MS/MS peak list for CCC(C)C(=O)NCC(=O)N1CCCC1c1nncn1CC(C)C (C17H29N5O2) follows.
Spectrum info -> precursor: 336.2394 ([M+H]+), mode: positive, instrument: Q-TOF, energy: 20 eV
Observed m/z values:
# mz	abundance	ion
70.0654	3	C4H8N+
126.1029	92	C6H12N3+
195.1610	100	C10H19N4+
252.1827	12	C12H22N5O+
336.2400	90	C17H30N5O2+
CCS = 178.9
